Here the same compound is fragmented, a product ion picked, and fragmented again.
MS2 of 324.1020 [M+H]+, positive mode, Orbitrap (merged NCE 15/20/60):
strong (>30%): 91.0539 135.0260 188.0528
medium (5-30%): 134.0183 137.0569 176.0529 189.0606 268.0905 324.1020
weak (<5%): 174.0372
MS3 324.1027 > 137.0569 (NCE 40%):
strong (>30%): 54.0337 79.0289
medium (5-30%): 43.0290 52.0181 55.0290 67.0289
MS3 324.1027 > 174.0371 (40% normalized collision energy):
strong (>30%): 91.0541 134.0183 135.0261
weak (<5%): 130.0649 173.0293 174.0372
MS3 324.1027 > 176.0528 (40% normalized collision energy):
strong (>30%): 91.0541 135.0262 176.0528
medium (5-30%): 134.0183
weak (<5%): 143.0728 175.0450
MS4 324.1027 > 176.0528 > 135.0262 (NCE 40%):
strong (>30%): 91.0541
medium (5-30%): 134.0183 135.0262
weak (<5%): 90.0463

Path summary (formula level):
C15H14N7S+ -(C11H9NS)-> C4H5N6+
C15H14N7S+ -(C5H6N6)-> C10H8NS+
C15H14N7S+ -(C5H4N6)-> C10H10NS+ -(C2H3N)-> C8H7S+
FORMULA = C15H13N7S
SMILES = c1ccc(-c2csc(CCNc3ccc4nnnn4n3)n2)cc1
